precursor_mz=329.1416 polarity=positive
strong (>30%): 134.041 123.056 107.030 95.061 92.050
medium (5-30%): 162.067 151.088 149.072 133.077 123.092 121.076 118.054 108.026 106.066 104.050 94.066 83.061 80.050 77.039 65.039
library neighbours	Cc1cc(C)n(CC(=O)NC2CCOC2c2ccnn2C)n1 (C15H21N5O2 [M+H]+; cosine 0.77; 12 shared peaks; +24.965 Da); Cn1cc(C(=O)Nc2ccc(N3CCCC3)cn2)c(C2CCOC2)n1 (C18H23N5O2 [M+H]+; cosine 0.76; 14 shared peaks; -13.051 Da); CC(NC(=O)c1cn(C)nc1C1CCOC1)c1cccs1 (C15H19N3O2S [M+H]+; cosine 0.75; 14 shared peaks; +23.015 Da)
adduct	[M+H]+
candidate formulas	C12H20F4N4S (-0.5 ppm), C9H19ClF2N8O (+1.5 ppm), C17H17FN4O2 (+2.3 ppm), C16H22ClFN2O2 (-3.2 ppm); 52 CHNOPSFCl formulas within 10 ppm
formula	C17H17FN4O2
fragments	134.041 C8H5FN+, 121.076 C7H9N2+, 107.030 C7H4F+, 83.061 C4H7N2+, 77.039 C6H5+
diagnostic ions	77.039 = phenyl
smiles	Cn1cc(C(=O)NCc2cc(C#N)ccc2F)c(C2CCOC2)n1
instrument	Bruker timsTOF Pro 2
collision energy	60 eV
ccs	179.9
